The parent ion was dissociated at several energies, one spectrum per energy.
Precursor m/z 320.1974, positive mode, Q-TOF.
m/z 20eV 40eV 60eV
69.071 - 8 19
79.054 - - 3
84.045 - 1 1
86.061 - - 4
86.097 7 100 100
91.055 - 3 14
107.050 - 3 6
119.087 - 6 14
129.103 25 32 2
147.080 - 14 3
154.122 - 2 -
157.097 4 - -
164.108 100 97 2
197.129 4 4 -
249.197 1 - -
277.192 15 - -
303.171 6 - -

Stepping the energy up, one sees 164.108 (C10H14NO+) lose its lead to 86.097 (C5H12N+).
Ion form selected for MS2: [M+H]+
Fragment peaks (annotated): 277.192 C16H25N2O2+; 164.108 C10H14NO+; 147.080 C10H11O+; 129.103 C6H13N2O+; 119.087 C9H11+; 91.055 C7H7+; 86.097 C5H12N+; 69.071 C5H9+
Deduce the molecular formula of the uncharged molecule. C17H25N3O3
Best-matching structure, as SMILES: CCC(C)C(NC(N)=O)C(=O)N1Cc2ccccc2OCC1C
